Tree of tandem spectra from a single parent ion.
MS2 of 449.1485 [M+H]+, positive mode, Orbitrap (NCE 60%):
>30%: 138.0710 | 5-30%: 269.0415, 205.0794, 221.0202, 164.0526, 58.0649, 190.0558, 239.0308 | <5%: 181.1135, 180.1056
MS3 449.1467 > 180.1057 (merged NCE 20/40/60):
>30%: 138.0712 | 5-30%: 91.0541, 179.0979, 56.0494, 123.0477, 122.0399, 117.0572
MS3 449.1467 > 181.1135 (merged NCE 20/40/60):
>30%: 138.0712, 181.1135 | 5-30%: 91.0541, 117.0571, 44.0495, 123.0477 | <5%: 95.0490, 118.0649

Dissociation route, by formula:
C21H26FN4O2S2+ -(C11H12N2O2S2)-> C10H14FN2+
1. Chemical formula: C21H25FN4O2S2
2. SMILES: C1CN(S(=O)(=O)c2c(C)sc(C)c2-c2n[nH]c(C)c2C)CCN1c1ccccc1F
3. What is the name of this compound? 1-{[4-(3,4-DIMETHYL-1H-PYRAZOL-5-YL)-2,5-DIMETHYLTHIOPHEN-3-YL]SULFONYL}-4-(2-FLUOROPHENYL)PIPERAZINE
